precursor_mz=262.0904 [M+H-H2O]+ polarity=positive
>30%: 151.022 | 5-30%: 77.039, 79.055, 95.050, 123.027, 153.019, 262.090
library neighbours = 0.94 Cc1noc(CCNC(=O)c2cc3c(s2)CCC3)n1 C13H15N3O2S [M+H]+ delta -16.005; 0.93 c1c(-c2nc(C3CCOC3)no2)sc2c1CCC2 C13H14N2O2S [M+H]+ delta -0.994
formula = C14H17NO3S
fragments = 151.022 C8H7OS+; 95.050 C6H7O+; 79.055 C6H7+
smiles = O=C(NC1CCCC1C(=O)O)c1cc2c(s1)CCC2
name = rac-(1R,2S)-2-{4H,5H,6H-cyclopenta[b]thiophene-2-amido}cyclopentane-1-carboxylic acid
instrument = Bruker timsTOF Pro 2
collision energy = stepped 20/40/60 eV
ccs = 159.7
